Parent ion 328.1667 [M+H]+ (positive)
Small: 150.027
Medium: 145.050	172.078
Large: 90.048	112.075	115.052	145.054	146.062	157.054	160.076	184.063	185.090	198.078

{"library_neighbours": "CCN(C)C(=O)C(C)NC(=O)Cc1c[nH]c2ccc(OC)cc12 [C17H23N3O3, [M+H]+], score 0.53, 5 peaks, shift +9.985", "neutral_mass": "327.1583", "formula": "C18H21N3O3", "smiles": "COc1ccc2[nH]cc(CC(=O)N3CCN(C(=O)C4CC4)C3)c2c1", "instrument": "Bruker timsTOF Pro 2", "collision_energy": "60 eV", "ccs": "181.0"}
